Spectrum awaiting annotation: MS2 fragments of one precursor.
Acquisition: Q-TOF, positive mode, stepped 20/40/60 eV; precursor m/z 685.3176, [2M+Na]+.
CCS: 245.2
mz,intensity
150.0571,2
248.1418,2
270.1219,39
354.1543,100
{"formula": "C16H21N5O3", "groups": "amide; tertiary amine; pyridine; piperazine", "smiles": "CCOc1ncccc1C(=O)N1CCN(C)C(c2nc(C)no2)C1"}
